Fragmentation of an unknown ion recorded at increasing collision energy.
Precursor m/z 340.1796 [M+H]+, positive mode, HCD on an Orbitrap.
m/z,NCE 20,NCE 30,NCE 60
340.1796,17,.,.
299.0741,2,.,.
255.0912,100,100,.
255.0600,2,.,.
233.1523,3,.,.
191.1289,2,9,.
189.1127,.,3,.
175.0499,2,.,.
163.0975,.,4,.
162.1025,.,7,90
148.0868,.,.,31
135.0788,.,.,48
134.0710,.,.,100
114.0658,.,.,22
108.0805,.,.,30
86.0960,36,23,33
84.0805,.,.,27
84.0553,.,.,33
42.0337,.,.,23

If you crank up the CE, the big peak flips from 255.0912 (C10H15N4O2S+) to 134.0710 (C7H8N3+).
Note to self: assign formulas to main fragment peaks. 255.0912 C10H15N4O2S+, 162.1025 C9H12N3+, 148.0868 C8H10N3+, 135.0788 C7H9N3+, 134.0710 C7H8N3+, 108.0805 C7H10N+, 86.0960 C5H12N+, 84.0805 C5H10N+
Identify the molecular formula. C15H25N5O2S
Inferred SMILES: n1[nH]c(C)nc1C1CN(S(=O)(=O)N2CCCCC2)CC1C1CC1
